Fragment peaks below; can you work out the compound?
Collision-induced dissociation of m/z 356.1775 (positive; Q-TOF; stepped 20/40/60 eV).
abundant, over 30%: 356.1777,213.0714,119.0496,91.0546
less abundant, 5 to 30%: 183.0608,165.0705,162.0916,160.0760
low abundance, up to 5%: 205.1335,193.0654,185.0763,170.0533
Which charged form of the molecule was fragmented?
[M+H]+
So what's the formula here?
C20H22FN3O2
Annotation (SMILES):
CN(C)Cc1cccc(C(=O)N2CCNC(=O)C2c2ccccc2F)c1
